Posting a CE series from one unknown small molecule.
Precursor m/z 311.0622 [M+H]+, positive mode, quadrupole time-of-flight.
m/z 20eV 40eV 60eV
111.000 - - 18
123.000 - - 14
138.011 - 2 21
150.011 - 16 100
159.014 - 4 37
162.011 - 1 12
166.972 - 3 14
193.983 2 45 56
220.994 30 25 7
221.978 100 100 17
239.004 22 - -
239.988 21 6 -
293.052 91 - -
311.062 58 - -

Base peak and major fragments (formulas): 293.052 C14H14ClN2OS+, 239.004 C10H8ClN2OS+, 221.978 C10H5ClNOS+, 220.994 C10H6ClN2S+, 193.983 C9H5ClNS+, 159.014 C9H5NS+, 111.000 C6H4Cl+. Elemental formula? C14H15ClN2O2S. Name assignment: 2-(4-chlorophenyl)-N-(1-hydroxybutan-2-yl)-1,3-thiazole-4-carboxamide. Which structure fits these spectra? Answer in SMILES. CCC(CO)NC(=O)c1csc(-c2ccc(Cl)cc2)n1.
